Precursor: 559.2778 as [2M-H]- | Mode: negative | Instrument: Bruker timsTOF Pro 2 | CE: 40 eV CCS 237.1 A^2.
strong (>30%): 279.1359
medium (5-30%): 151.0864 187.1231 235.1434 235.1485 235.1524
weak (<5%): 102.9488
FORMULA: C14H20N2O4
FRAGMENTS: 279.1359 C14H19N2O4-, 235.1434 C13H19N2O2-, 187.1231 C12H15N2-, 151.0864 C8H11N2O-
GROUPS: carboxylic acid, amide
SMILES: Cc1ccc(C(=O)N(CC(=O)O)C2CCOCC2)n1C
NAME: 2-[1-(1,5-dimethyl-1H-pyrrol-2-yl)-N-(oxan-4-yl)formamido]acetic acid
